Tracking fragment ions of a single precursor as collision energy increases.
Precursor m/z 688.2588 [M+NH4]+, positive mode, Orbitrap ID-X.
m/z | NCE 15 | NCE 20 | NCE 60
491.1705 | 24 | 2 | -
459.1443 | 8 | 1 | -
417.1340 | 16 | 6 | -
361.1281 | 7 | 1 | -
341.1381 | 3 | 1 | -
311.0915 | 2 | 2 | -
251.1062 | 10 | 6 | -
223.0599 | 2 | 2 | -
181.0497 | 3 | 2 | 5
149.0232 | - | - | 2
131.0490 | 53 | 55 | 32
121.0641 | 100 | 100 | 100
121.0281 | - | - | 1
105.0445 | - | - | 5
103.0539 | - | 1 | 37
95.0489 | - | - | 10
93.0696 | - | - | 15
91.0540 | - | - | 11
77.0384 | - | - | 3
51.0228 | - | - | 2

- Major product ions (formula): 491.1705 C28H27O8+; 417.1340 C25H21O6+; 251.1062 C17H15O2+; 131.0490 C9H7O+; 121.0641 C8H9O+; 103.0539 C8H7+; 95.0489 C6H7O+; 93.0696 C7H9+
- Candidate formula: C34H38O14
- Putative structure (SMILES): COC(=O)C1=COC(OC2OC(CO)C(O)C(O)C2O)C(=CCOC(=O)C=Cc2ccccc2)C1CC(=O)OCCc1ccc(O)cc1
